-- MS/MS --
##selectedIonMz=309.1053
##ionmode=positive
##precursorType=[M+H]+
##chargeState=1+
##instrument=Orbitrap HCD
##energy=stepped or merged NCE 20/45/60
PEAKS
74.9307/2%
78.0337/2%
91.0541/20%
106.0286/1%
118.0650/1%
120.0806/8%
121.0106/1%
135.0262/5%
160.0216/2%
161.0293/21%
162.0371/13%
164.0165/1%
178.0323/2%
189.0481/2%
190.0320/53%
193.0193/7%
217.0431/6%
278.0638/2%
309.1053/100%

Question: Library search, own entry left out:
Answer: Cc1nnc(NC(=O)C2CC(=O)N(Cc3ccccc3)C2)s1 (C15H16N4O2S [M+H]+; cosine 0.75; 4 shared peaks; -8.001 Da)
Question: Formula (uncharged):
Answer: C18H16N2OS
Question: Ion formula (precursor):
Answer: C18H17N2OS+
Question: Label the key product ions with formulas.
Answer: 217.0431 C11H9N2OS+, 190.0320 C10H8NOS+, 162.0371 C9H8NS+, 161.0293 C9H7NS+, 120.0806 C8H10N+, 91.0541 C7H7+
Question: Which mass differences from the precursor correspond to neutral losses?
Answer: C7H8 (toluene) to 217.0431
Question: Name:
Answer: N-BENZYL-N-METHYL-6-(THIOPHEN-2-YL)PYRIDINE-3-CARBOXAMIDE
Question: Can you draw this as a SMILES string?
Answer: CN(Cc1ccccc1)C(=O)c1ccc(-c2cccs2)nc1
